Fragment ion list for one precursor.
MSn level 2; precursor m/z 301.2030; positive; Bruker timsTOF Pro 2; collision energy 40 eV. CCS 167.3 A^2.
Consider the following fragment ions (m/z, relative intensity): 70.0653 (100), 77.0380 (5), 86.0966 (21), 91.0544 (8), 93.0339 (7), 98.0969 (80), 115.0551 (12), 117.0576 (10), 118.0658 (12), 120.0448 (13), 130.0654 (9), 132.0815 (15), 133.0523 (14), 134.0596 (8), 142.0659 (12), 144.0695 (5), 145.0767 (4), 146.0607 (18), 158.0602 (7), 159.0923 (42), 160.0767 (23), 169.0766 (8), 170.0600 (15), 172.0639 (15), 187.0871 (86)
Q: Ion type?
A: [M+H]+
Q: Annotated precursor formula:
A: C17H25N4O+
Q: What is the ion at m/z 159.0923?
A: C10H11N2+
Q: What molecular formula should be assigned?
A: C17H24N4O
Q: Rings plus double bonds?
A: 8
Q: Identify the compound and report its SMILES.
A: COc1ccccc1-n1nccc1CNCC1(N(C)C)CC1
